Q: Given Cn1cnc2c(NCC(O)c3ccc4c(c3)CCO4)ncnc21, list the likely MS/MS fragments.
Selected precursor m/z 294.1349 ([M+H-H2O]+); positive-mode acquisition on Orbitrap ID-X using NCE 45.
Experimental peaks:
91.054	4 C7H7+
115.054	6 C9H7+
117.069	17 C9H9+
133.051	5 C6H5N4+
133.064	4 C9H9O+
145.064	45 C10H9O+
150.077	33 C6H8N5+
161.083	5
162.077	3 C7H8N5+
162.092	3 C10H12NO+
174.077	5 C8H8N5+
265.108	81 C15H13N4O+
267.124	13 C15H15N4O+
277.108	16 C16H13N4O+
294.135	100 C16H16N5O+
